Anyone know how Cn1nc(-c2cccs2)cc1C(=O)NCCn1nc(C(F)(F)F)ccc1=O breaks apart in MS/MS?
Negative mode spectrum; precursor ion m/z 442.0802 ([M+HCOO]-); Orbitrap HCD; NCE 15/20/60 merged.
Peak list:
**dominant, 30-100%** 163.0115
**intermediate, 5-30%** 396.0738 [C16H13F3N5O2S-] 114.9994
**minor, 0-5%** 44.9977 206.0384 87.0045
